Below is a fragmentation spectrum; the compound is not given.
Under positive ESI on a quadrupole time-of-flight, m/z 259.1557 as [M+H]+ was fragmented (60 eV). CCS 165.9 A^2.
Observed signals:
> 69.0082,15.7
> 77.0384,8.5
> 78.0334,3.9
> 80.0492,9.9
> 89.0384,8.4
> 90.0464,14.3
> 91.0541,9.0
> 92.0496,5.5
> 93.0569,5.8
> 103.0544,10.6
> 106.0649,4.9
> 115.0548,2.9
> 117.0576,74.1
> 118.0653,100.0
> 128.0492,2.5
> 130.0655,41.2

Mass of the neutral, [M+H]+ basis: 259.1557 - 1.0073 = 258.1484 Da
Exam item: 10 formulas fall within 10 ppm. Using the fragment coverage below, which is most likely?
C14H18N4O +1.4 ppm, 100%
C11H19FN4O2 -3.0 ppm, 48%
C7H15FN10 +7.4 ppm, 95%
The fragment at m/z 69.0082 argues against C7H15FN10, since only C14H18N4O gives a fit, namely C2HN2O+.
Result: C14H18N4O explains the most MS/MS signal at +1.4 ppm, RDBE 8.
Annotated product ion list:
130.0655 C9H8N+, loss of C5H11N3O
118.0653 C8H8N+, loss of C6H11N3O
117.0576 C8H7N+, loss of C6H12N3O
103.0544 C8H7+, loss of C6H12N4O
90.0464 C7H6+, loss of C7H13N4O
80.0492 C5H6N+, loss of C9H13N3O
69.0082 C2HN2O+, loss of C12H18N2
Pretty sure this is CC(C)c1noc(N2CCCC2c2cccnc2)n1 - formula checks out as C14H18N4O.
No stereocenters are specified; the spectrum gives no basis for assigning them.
